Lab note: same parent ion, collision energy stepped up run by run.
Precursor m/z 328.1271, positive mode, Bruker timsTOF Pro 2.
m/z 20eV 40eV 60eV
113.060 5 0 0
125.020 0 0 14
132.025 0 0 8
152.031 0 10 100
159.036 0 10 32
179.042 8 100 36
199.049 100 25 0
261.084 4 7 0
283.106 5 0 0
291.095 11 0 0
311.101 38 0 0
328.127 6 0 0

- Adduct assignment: [M+H]+
- Main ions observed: 311.101 C15H14F3N2O2+; 291.095 C15H13F2N2O2+; 199.049 C9H6F3N2+; 179.042 C9H5F2N2+
- Best-fit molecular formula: C15H16F3N3O2
- What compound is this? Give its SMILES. N#Cc1ccc(C(F)(F)F)c(NCC2(C(N)=O)CCOCC2)c1
